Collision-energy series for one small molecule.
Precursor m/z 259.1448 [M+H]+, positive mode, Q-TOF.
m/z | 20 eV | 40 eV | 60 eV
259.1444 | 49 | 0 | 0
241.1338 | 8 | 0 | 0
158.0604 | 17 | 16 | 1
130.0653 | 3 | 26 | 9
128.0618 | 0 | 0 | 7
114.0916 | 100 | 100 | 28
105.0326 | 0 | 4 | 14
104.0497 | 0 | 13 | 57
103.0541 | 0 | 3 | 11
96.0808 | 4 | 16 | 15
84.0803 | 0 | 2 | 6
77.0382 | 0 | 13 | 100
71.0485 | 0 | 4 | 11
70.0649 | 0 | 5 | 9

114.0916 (C6H12NO+) dominates at low energy and 77.0382 (C6H5+) at high energy.
What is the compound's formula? C15H18N2O2
Compound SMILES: OC1CCN(Cc2cc(-c3ccccc3)no2)CC1
Identified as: 1-[(3-phenyl-1,2-oxazol-5-yl)methyl]piperidin-4-ol
